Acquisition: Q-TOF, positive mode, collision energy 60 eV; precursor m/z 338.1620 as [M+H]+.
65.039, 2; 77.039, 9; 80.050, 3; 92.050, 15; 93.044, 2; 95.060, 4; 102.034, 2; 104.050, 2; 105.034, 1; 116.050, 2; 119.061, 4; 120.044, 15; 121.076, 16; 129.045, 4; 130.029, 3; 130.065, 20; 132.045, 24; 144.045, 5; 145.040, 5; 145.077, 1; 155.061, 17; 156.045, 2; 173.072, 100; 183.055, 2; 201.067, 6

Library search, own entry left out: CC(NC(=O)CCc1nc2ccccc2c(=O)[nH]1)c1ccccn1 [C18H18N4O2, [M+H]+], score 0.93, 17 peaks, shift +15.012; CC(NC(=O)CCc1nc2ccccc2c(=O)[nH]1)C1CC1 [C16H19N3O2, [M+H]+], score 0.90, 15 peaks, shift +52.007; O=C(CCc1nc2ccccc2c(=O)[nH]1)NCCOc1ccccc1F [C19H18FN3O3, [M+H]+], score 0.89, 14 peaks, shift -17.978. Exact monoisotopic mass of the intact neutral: 337.1539. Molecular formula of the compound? C18H19N5O2. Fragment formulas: 173.072 C10H9N2O+; 155.061 C10H7N2+; 121.076 C7H9N2+; 92.050 C6H6N+; 77.039 C6H5+. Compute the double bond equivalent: 12. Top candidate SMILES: Cc1nccc(C(C)NC(=O)CCc2nc3ccccc3c(=O)[nH]2)n1.
